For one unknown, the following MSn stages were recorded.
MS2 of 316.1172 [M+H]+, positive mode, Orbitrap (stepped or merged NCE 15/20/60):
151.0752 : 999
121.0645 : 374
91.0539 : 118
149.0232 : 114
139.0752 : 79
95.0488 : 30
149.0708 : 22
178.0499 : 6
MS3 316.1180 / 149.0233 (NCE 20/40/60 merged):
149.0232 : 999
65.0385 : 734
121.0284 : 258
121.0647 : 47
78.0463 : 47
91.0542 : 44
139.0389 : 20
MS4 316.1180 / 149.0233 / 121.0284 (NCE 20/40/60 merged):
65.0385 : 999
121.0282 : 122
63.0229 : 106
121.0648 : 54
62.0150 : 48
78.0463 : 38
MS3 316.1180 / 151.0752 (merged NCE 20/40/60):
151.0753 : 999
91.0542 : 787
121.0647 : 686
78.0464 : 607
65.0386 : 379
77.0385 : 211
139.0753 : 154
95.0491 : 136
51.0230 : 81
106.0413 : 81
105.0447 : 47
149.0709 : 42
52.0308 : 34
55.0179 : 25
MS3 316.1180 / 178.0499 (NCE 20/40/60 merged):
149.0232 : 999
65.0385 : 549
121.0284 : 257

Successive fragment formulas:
C17H18NO5+, minus C9H13NO2 gives C8H5O3+, minus CO gives C7H5O2+
C17H18NO5+, minus C8H7NO3 gives C9H11O2+
C17H18NO5+, minus C8H10O2 gives C9H8NO3+
- What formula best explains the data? C17H17NO5
- Annotation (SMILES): COc1ccc(CNC(=O)c2ccc3c(c2)OCO3)c(OC)c1
